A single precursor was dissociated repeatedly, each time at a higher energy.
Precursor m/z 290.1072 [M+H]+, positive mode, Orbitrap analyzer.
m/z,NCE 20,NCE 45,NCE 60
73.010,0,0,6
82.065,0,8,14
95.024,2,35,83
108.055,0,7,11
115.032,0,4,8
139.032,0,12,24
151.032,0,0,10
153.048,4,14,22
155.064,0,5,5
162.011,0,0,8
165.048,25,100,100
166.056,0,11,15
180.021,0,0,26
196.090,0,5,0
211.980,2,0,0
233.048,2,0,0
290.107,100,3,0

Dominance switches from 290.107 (C13H16N5OS+) to 165.048 (C8H9N2S+) across the collision energy range.
1. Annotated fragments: 166.056 C8H10N2S+, 165.048 C8H9N2S+, 153.048 C7H9N2S+, 139.032 C6H7N2S+, 108.055 C5H6N3+, 95.024 C4H3N2O+
2. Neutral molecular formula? C13H15N5OS
3. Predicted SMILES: c1(C(=O)N(C)Cc2c(C)nc3sc(C)cn23)cn[nH]c1
